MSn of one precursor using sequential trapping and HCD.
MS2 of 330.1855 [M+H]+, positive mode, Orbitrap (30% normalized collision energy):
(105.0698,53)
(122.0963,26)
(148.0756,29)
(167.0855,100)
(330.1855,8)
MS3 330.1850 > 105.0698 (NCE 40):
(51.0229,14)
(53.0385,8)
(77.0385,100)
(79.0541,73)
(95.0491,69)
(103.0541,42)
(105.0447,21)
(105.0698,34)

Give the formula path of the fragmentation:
C23H24NO+ -(C15H15NO)-> C8H9+
{"formula": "C23H23NO", "smiles": "N(CCc1ccccc1)C(=O)CC(c1ccccc1)c1ccccc1", "name": "3,3-diphenyl-N-(2-phenylethyl)propanamide"}
